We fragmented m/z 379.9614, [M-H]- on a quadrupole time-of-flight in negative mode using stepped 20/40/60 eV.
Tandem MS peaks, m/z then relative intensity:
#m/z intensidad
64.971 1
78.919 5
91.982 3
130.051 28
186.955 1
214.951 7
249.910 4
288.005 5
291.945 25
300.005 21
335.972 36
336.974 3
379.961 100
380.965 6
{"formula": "C12H13BrFNO5S", "smiles": "O=C(O)C1CN(S(=O)(=O)Cc2ccc(Br)c(F)c2)CCO1", "name": "4-[(4-bromo-3-fluorophenyl)methanesulfonyl]morpholine-2-carboxylic acid"}
